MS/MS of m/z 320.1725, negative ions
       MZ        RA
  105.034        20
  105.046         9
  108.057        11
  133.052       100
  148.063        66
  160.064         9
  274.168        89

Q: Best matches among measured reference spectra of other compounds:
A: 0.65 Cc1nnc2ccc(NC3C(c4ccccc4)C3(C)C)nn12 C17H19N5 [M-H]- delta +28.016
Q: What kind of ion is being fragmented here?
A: [M+HCOO]-
Q: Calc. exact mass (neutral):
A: 275.1746
Q: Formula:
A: C14H21N5O
Q: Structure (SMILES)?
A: Cc1nnc2ccc(NCC3CCOC(C)(C)C3)nn12
Q: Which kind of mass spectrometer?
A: Bruker timsTOF Pro 2
Q: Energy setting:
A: 40 eV
Q: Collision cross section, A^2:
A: 256.1
